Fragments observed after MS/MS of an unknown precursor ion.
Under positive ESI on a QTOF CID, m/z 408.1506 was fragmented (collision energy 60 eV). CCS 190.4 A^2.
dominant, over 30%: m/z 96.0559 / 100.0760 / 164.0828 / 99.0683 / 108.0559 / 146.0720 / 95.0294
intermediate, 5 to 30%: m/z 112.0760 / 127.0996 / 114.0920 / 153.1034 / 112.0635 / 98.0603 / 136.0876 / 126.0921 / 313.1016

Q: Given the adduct [M+H]+, what is the neutral mass? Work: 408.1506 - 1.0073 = 407.1433 Da.
Considering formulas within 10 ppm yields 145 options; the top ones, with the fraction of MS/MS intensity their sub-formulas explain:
C26H18FN3O -0.2 ppm, 100%
C18H19F6N3O +0.2 ppm, 100%
C18H22FN5O3S +1.4 ppm, 100%
Fragments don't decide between C18H22FN5O3S and C26H18FN3O here. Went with C18H22FN5O3S (+1.4 ppm, RDBE 10).
Annotated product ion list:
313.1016 C14H18FN2O3S+, loss of C4H5N3
126.0921 C7H12NO+, loss of C11H11FN4O2S
114.0920 C6H12NO+, loss of C12H11FN4O2S
112.0760 C6H10NO+, loss of C12H13FN4O2S
108.0559 C5H6N3+, loss of C13H17FN2O3S
100.0760 C5H10NO+, loss of C13H13FN4O2S
98.0603 C5H8NO+, loss of C13H15FN4O2S
96.0559 C4H6N3+, loss of C14H17FN2O3S
95.0294 C6H4F+, loss of C12H19N5O3S
Likely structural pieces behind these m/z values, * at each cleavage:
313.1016 *CCCC(=O)N1CCN(S(=O)(=O)c2cccc(F)c2)CC1
108.0559 *CNc1ncccn1
96.0559 *Nc1ncccn1
95.0294 *c1cccc(F)c1
The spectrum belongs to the C18H22FN5O3S compound O=C(CCCNc1ncccn1)N1CCN(S(=O)(=O)c2cccc(F)c2)CC1.
